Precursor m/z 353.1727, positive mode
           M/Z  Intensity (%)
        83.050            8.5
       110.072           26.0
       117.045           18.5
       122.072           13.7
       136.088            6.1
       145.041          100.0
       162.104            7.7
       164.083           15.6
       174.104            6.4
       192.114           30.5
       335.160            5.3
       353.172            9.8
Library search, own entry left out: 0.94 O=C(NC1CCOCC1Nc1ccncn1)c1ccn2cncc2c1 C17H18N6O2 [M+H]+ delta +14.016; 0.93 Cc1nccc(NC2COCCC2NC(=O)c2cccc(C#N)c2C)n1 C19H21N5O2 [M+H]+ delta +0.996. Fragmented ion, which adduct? [M+H]+. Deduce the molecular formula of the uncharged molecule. C18H20N6O2. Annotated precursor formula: C18H21N6O2+. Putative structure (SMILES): C1(Nc2ccnc(C)n2)COCCC1NC(=O)c1ccn2cncc2c1. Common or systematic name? N-[(3S,4S)-3-[(2-methylpyrimidin-4-yl)amino]oxan-4-yl]imidazo[1,5-a]pyridine-7-carboxamide. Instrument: Bruker timsTOF Pro 2. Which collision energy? 40 eV. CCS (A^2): 193.1.
